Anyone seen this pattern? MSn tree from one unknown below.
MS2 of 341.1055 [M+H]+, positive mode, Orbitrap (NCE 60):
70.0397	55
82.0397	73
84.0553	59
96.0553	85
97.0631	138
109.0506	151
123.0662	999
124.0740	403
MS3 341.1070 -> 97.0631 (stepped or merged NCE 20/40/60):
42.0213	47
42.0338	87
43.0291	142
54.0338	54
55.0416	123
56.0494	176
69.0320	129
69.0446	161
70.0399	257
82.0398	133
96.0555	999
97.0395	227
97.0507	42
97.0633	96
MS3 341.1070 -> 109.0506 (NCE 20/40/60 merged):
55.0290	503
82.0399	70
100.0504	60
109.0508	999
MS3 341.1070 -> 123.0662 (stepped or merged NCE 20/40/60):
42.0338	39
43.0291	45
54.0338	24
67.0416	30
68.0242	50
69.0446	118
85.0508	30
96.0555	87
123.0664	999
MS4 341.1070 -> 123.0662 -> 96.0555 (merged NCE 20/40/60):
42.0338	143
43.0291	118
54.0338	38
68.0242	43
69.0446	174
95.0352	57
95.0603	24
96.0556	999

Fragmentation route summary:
C17H17N4O2S+ -(C13H10NO2S)-> C4H7N3+
C17H17N4O2S+ -(C13H12O2S)-> C4H5N4+
C17H17N4O2S+ -(C12H10O2S)-> C5H7N4+ -(CHN)-> C4H6N3+
{"formula": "C17H16N4O2S", "smiles": "c1c(-c2ccccc2)cccc1S(=O)(=O)N1CCCn2ncnc21", "name": "4-{[1,1'-biphenyl]-3-sulfonyl}-4H,5H,6H,7H-[1,2,4]triazolo[1,5-a]pyrimidine"}
